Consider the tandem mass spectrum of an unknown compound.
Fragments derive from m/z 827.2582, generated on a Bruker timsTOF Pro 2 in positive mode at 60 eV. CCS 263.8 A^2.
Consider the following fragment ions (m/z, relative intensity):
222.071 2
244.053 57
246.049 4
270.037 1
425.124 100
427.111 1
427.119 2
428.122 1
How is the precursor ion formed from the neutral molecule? [2M+Na]+. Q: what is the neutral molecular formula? C17H21F3N4O2S. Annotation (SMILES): COc1cccc(Cc2nnc(NC(=O)NC(C(C)(C)C)C(F)(F)F)s2)c1.
